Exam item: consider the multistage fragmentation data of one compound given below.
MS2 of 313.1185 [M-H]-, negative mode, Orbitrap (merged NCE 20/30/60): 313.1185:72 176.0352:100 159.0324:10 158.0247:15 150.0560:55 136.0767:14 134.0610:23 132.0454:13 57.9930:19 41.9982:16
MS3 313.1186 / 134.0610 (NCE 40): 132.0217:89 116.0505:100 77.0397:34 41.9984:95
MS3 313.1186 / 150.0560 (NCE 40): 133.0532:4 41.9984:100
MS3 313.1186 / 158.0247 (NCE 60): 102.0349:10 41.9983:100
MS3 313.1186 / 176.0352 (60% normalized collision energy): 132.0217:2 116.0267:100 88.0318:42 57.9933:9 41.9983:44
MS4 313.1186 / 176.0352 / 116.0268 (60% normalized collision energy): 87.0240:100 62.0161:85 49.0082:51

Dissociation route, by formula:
C17H17N2O4-, minus C9H9NO3 gives C8H8NO-
C17H17N2O4-, minus C9H9NO2 gives C8H8NO2-
C17H17N2O4-, minus C8H13NO2 gives C9H4NO2-
C17H17N2O4-, minus C8H11NO gives C9H6NO3-, minus CH2NO2 gives C8H4O-
State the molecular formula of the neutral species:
C17H18N2O4
What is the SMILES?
ONC(=O)c1ccc(CC(=O)N(CCO)c2ccccc2)cc1
Common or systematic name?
HPOB
